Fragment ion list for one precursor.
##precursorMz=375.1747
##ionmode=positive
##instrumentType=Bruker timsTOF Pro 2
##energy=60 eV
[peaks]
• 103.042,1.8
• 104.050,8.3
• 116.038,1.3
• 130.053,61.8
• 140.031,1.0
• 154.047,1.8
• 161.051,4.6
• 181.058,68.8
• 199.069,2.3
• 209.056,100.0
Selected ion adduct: [M+H]+
Which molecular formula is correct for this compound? C18H20F2N6O
Predicted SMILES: Cn1cnnc1C1CCCN(C(=O)c2ccc3c(c2)nc(C(F)F)n3C)C1
